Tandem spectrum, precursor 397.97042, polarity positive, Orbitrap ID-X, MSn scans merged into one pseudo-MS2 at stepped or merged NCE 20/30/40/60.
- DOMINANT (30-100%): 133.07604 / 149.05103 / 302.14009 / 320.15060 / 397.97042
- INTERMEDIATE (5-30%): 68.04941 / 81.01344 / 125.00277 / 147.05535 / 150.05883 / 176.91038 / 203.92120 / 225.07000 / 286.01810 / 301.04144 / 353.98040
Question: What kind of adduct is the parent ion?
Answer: [M+H]+
Question: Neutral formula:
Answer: C15H10BrClFN3O2
Question: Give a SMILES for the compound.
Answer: Cn1cnc2c(F)c(Nc3ccc(Br)cc3Cl)c(C(=O)O)cc21
